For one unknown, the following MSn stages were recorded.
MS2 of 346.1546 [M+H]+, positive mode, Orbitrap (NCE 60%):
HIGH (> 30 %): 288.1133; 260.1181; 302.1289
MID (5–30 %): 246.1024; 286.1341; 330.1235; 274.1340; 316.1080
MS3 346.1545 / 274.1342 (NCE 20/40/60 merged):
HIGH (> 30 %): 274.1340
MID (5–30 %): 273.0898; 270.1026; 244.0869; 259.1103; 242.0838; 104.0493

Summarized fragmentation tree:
C21H20N3O2+, minus C3H4O2 gives C18H16N3+
formula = C21H19N3O2
smiles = CCc1c(-c2ccccc2)nc(N)c(C#N)c1-c1ccc(O)c(OC)c1
name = 2-amino-5-ethyl-4-(4-hydroxy-3-methoxyphenyl)-6-phenylnicotinonitrile
